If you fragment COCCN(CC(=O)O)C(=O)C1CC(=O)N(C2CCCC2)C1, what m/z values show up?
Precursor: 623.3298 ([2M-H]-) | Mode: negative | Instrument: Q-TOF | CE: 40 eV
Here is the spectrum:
Peak m/z;Rel. Int. %
132.066;7
138.056;4
170.082;5
178.087;27
180.103;4
235.145;3
267.171;6
311.161;100
Collision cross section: 245.3
